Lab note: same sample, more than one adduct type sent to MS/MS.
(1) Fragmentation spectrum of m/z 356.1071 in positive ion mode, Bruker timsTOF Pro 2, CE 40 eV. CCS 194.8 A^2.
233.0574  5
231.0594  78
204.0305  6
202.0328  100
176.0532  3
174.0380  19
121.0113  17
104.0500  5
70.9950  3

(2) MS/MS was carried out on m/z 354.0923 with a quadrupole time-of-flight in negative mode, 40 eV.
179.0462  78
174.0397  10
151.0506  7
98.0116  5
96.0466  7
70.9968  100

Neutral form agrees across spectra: 355.0998 from 356.1071 as [M+H]+; 355.0996 from 354.0923 as [M-H]-.
Formula: C18H17N3O3S
Fragments: from the [M-H]- precursor, 179.0462 C8H7N2O3-, 174.0397 C10H8NS-, 151.0506 C7H7N2O2-, 98.0116 C3H2N2O2-, 96.0466 C5H6NO-
Smiles: N(CC(=O)NCc1ccco1)C(=O)c1sc(-c2ccccc2)nc1C
